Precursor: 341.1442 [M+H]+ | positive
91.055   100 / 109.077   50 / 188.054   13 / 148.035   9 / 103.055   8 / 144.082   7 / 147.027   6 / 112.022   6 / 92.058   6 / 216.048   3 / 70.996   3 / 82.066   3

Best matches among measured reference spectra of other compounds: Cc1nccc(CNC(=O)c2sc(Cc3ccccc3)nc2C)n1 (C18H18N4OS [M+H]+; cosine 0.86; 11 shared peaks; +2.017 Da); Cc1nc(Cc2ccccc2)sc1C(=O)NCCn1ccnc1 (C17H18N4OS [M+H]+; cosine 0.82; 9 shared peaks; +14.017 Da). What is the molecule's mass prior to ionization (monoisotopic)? 340.1358. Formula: C18H20N4OS. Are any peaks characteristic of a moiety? 91.055 = benzyl/tropylium. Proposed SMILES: Cc1nc(Cc2ccccc2)sc1C(=O)NCCc1ccnn1C. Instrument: Bruker timsTOF Pro 2. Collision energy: 60 eV. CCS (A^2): 185.3.
